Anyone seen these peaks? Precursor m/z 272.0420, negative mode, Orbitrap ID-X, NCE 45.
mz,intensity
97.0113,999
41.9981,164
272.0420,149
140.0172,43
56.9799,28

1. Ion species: [M-H]-
2. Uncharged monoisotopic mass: 273.0493
3. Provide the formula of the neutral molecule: C11H15NO3S2
4. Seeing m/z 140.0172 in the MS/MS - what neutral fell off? C5H8O2S
5. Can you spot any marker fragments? 41.9981 = cyanate
6. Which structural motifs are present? amide, sulfonamide, thiophene
7. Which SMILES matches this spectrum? CCC1(S(=O)(=O)NC(=O)c2ccc(C)s2)CC1
